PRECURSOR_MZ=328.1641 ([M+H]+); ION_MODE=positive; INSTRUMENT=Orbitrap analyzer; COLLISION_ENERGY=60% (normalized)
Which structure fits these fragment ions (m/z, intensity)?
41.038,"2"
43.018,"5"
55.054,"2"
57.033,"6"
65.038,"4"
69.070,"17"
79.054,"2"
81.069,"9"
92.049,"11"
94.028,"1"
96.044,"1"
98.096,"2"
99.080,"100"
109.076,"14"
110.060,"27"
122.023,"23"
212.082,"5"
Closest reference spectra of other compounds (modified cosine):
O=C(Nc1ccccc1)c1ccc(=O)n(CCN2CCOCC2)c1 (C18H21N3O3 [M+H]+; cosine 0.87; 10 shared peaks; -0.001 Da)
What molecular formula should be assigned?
C18H21N3O3
Report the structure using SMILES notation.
Cc1cccc(NC(=O)c2ccc(OCC3CCOCC3)nc2)n1
